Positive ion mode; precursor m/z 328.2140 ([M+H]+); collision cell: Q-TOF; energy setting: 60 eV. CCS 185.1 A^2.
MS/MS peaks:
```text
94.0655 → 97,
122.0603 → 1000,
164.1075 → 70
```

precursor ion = C18H26N5O+
fragments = 164.1075 C10H14NO+; 122.0603 C7H8NO+; 94.0655 C6H8N+
formula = C18H25N5O
rdbe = 9
smiles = n1nc(N)ccc1C1CCCN1C(=O)c1cc(C)n(C(C)C)c1C
